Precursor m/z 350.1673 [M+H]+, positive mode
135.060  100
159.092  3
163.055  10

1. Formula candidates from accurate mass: C15H25ClF5N (+1.3 ppm), C20H25ClFNO (-2.4 ppm), C21H20FN3O (+2.8 ppm), C12H27Cl2F2N5 (-3.2 ppm), C13H24FN5O3S (+4.7 ppm); 24 CHNOPSFCl formulas within 5 ppm
2. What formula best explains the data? C21H20FN3O
3. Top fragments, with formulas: 163.055 C10H8FO+, 159.092 C10H11N2+, 135.060 C9H8F+
4. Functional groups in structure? amide; benzene ring; imidazole; aryl fluoride
5. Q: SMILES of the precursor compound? Cc1nc2ccccc2n1C1CN(C(=O)C2(c3ccc(F)cc3)CC2)C1
6. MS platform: Orbitrap ID-X
7. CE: NCE 45
